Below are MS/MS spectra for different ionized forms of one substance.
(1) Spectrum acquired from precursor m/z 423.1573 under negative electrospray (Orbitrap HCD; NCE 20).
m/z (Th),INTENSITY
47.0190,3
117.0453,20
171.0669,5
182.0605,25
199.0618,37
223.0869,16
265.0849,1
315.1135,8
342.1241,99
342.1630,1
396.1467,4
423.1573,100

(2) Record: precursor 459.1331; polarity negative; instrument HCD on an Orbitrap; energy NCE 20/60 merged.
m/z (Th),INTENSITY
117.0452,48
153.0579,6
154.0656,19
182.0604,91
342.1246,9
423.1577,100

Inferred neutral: 424.1646 from 423.1573 as [M-H]-; 424.1637 from 459.1331 as [M+Cl]-
Q: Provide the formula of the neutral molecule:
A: C24H20N6O2
Q: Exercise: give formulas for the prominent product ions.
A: from the [M+Cl]- precursor, 423.1577 C24H19N6O2-, 117.0452 C7H5N2-
Q: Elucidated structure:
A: Cc1ccc(-c2cc(C(=O)NCc3nncn3-c3ccccc3)c3c(C)noc3n2)cc1
